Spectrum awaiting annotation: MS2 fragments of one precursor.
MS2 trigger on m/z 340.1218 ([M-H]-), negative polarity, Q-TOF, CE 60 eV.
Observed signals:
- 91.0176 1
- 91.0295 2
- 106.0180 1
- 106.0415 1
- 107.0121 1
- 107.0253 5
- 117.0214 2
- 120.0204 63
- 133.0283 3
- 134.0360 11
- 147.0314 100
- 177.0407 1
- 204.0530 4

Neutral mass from [M-H]-: 340.1218 + 1.0073 = 341.1291 Da.
formula_candidates=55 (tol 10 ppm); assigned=C17H16FN5O2; error=+0.8 ppm; rdbe=12
Key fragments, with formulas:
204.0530 C8H6N5O2-, loss of C9H9F
147.0314 C6H3N4O-, loss of C11H12FNO
134.0360 C6H4N3O-, loss of C11H11FN2O
120.0204 C5H2N3O-, loss of C12H13FN2O
Each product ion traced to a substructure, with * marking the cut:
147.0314 *c1nn(C)c2c(=O)[nH]cnc12
Compound: 3-[3-(2-fluorophenyl)-3-methylazetidine-1-carbonyl]-1-methyl-1H,6H,7H-pyrazolo[4,3-d]pyrimidin-7-one. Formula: C17H16FN5O2. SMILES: CC1(c2ccccc2F)CN(C(=O)c2nn(C)c3c(=O)[nH]cnc23)C1.
